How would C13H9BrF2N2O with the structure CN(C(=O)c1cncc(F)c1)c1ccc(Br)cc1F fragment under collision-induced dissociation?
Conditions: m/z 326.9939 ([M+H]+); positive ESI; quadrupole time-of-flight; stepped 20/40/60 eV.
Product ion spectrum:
70.0221:2 96.0250:11 97.0330:37 124.0199:3 126.0354:28 154.9500:3 201.9670:11 326.9946:100
CCS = 164.0
